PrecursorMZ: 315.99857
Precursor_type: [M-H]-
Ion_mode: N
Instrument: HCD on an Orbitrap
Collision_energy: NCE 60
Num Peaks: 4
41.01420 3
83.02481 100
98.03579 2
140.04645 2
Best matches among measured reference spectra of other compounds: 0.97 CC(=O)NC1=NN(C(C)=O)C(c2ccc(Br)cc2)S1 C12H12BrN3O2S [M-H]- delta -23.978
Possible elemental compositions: C11H12ClN3O2S2 (-0.3 ppm), C16H6ClF2NO2 (+1.1 ppm), C11H9ClF5NS (-1.9 ppm); 39 CHNOPSFCl formulas within 5 ppm
Proposed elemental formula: C11H12ClN3O2S2
Loss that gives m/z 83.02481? C8H8ClNOS2
Structure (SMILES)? CC(=O)NC1=NN(C(C)=O)C(C)(c2ccc(Cl)s2)S1
